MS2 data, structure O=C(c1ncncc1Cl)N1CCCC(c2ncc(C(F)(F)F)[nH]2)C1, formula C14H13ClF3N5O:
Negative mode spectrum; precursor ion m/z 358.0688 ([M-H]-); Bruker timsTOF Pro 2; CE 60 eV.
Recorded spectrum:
over 30%: [161.032 [C6H4F3N2-], 148.025, 187.049 [C8H6F3N2-]]
5 to 30%: [188.045 [C7H5F3N3-], 173.021, 88.000, 216.077 [C9H9F3N3-], 239.055]
Collision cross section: 195.3
